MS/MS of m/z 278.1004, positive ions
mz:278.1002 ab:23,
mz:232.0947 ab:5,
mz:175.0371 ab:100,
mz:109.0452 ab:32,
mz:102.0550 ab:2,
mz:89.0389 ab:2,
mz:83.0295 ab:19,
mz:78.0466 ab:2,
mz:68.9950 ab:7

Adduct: [M+H]+
Candidate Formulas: C12H14F3NO3 (+2.0 ppm), C7H15ClF3N5O (+5.1 ppm), C6H17ClFN5O4 (-7.9 ppm), C15H19NS2 (-10.0 ppm); 23 CHNOPSFCl formulas within 10 ppm
Formula: C12H14F3NO3
Neutral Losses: CH2O2 (formic acid (or H2O + CO)) to 232.0947
Rdbe: 5
Groups: carboxylic acid, tertiary amine, benzene ring, trifluoromethyl
Smiles: CC(C(=O)O)N(C)Cc1cccc(OC(F)(F)F)c1
Name: 2-[methyl({[3-(trifluoromethoxy)phenyl]methyl})amino]propanoic acid
Instrument: Bruker timsTOF Pro 2
Collision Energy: stepped 20/40/60 eV
Ccs: 158.0
